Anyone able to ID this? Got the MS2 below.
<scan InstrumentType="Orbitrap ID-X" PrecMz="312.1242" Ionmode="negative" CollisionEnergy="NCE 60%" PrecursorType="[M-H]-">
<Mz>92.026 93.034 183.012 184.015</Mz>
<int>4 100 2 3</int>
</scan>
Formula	C18H19NO4
Smiles	O=C(O)c1cccc(OCCN2CCOc3ccccc3C2)c1
